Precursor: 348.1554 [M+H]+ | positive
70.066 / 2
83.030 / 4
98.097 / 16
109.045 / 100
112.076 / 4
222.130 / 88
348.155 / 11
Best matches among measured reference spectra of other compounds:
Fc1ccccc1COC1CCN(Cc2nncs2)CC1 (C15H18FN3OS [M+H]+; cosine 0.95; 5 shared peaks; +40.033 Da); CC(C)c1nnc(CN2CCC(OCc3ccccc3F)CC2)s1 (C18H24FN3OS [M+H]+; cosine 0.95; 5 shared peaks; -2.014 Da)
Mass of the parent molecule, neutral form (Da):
347.1468
State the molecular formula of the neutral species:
C18H22FN3OS
Sum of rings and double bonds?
9
Can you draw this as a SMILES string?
Fc1ccccc1COC1CCN(Cc2nnc(C3CC3)s2)CC1
Which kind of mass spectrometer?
Bruker timsTOF Pro 2
Collision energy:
20/40/60 eV combined
